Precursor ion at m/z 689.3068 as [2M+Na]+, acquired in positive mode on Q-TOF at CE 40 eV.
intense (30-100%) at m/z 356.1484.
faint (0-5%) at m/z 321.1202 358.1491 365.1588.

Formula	C19H19N5O
Fragments	356.1484 C19H19N5NaO+
